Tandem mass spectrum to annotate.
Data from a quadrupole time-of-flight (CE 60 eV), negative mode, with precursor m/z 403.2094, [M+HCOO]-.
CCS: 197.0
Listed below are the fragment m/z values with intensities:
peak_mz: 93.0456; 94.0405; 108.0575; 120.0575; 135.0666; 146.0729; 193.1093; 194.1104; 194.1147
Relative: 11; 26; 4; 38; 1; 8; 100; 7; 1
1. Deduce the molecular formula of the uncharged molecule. C18H26N6O2
2. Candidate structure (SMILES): CCn1nc(C)c(CC(=O)NC2CCOCC2Nc2ccncn2)c1C
3. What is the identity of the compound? 2-(1-ethyl-3,5-dimethyl-1H-pyrazol-4-yl)-N-[(3S,4S)-3-[(pyrimidin-4-yl)amino]oxan-4-yl]acetamide
